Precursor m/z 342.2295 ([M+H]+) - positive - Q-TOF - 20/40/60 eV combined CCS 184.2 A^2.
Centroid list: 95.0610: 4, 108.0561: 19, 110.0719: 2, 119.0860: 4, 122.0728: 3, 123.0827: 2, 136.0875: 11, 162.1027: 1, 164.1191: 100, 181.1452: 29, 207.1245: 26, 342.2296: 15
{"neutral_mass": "341.2216", "precursor_ion": "C19H28N5O+", "fragments": "207.1245 C10H15N4O+; 181.1452 C9H17N4+; 164.1191 C9H14N3+; 136.0875 C7H10N3+; 122.0728 C6H8N3+; 119.0860 C9H11+; 108.0561 C5H6N3+; 95.0610 C5H7N2+", "formula": "C19H27N5O", "rdbe": "9", "groups": "aniline nitrogen, urea, benzene ring, piperidine, pyrazole", "smiles": "Cc1cccc(CCNC(=O)NC2CCCN(c3cnn(C)c3)C2)c1"}
